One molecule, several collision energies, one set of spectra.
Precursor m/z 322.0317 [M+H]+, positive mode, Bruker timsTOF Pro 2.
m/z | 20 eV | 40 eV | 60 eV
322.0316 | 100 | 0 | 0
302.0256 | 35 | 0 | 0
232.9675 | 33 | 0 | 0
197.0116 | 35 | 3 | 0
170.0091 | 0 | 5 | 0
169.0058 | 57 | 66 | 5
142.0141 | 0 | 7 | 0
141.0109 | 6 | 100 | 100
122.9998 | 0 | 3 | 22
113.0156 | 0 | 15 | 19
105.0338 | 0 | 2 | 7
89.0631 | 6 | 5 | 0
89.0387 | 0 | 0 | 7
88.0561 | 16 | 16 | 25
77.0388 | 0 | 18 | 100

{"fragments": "302.0256 C12H13ClNO4S+, 232.9675 C8H6ClO4S+, 122.9998 C7H4Cl+, 113.0156 C6H6Cl+, 88.0561 C4H7FN+, 77.0388 C6H5+", "formula": "C12H13ClFNO4S", "smiles": "Cc1c(Cl)cc(C(=O)O)cc1S(=O)(=O)N1CCC(F)C1", "name": "3-chloro-5-{[(3R)-3-fluoropyrrolidin-1-yl]sulfonyl}-4-methylbenzoic acid"}
